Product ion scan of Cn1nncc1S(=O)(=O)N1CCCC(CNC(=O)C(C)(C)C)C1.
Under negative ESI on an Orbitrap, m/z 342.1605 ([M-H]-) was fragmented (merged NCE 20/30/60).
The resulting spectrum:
|mass/charge|height|label|
|:-:|:-:|:-:|
|197.1659|100.0|C11H21N2O-|
|146.0026|89.7|C3H4N3O2S-|
|342.1602|78.7|C14H24N5O3S-|
|54.0346|26.3|C3H4N-|
|64.9702|23.7|HO2S-|
|82.0408|19.7|C3H4N3-|
|63.9623|15.6|O2S-|
|100.0769|12.1|C5H10NO-|
|148.0440|7.0|C5H10NO2S-|
